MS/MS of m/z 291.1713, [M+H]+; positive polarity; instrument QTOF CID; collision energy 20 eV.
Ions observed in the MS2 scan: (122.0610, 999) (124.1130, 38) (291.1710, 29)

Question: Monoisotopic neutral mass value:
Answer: 290.1630
Question: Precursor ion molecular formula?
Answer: C16H23N2O3+
Question: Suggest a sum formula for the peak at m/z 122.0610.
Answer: C7H8NO+
Question: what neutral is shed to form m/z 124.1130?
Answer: C8H9NO3
Question: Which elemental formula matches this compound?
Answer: C16H22N2O3
Question: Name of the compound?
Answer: 1-(1,5-dimethyl-1H-pyrrole-2-carbonyl)-octahydro-1H-indole-2-carboxylic acid
Question: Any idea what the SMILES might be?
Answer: c1(C)ccc(C(=O)N2C(C(=O)O)CC3CCCCC32)n1C
